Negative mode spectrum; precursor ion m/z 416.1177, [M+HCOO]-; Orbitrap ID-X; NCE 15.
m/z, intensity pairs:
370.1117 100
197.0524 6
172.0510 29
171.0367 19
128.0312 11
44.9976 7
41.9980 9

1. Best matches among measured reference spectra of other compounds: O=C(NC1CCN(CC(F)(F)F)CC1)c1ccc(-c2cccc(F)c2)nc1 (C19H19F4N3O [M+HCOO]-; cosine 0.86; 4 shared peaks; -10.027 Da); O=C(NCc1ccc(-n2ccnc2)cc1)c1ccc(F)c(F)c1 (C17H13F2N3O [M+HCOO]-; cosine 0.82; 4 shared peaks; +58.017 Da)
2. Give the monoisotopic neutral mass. 371.1194
3. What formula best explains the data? C18H15F2N5O2
4. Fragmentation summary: 370.1117 C18H14F2N5O2-, 172.0510 C9H6N3O-, 128.0312 C6H4F2N-, 41.9980 CNO-
5. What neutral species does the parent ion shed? CH2O2 (formic acid from the adduct) to 370.1117
6. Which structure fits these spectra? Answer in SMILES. O=C(NCCn1nc(-c2cccnc2)ccc1=O)Nc1ccc(F)cc1F
